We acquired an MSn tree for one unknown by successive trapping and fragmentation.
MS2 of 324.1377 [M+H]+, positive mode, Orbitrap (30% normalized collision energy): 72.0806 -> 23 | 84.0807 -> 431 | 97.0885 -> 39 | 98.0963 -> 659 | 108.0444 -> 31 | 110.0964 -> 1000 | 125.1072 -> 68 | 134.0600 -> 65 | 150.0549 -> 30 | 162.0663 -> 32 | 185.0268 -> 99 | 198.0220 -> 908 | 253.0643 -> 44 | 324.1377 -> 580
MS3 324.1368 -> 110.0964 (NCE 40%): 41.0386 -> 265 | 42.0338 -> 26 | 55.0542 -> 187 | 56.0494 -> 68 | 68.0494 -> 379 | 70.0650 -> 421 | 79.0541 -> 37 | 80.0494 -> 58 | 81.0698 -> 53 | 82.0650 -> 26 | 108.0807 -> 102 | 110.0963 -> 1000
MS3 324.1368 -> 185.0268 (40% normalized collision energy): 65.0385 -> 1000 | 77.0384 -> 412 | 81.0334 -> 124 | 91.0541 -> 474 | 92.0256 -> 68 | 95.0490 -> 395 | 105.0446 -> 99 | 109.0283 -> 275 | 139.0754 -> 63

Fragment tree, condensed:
C15H22N3O3S+ -(C8H10N2O3S)-> C7H12N+
Question: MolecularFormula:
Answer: C15H21N3O3S
Question: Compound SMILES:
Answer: C1C(N2CCCC2)CN1S(=O)(=O)c1ccc(NC(C)=O)cc1
